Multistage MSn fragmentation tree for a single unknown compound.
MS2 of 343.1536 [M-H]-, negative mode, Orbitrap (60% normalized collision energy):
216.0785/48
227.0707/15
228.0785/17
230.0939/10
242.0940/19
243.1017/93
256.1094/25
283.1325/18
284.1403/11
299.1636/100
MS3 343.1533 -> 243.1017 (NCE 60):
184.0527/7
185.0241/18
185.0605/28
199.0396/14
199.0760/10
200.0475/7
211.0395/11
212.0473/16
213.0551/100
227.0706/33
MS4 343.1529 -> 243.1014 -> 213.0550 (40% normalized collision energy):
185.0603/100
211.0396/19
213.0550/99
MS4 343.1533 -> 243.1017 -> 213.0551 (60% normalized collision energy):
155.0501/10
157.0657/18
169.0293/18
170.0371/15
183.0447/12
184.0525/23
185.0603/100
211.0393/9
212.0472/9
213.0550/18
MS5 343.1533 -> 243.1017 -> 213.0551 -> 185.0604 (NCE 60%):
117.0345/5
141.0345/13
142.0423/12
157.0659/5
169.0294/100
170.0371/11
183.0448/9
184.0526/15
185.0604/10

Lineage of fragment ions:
C20H23O5- -(C5H8O2)-> C15H15O3- -(C2H6)-> C13H9O3- -(CO)-> C12H9O2-
{"formula": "C20H24O5", "class": "Terpene lactones", "smiles": "CC(C)c1cc2c(c(O)c1O)C13CCCC(C)(C)C1C(OC3=O)C2=O", "name": "Galdosol", "reported_from": "Salvia canariensis, Salvia officinalis, Salvia mellifera, Salvia lanata"}
